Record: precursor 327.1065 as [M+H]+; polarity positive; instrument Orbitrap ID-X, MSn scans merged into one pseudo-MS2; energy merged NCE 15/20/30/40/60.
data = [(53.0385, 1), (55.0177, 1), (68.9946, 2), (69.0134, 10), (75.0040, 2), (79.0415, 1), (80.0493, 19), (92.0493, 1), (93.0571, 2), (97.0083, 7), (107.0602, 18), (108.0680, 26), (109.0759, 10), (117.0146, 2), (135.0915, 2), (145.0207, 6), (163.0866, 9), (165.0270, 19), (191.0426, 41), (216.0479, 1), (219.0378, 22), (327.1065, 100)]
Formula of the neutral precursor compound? C14H13F3N4O2
m/z 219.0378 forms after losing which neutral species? C6H8N2
From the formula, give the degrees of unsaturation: 9
Notes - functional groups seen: amide, pyridine, trifluoromethyl
2D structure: CC(C(=O)NCc1ccncc1)n1nc(C(F)(F)F)ccc1=O
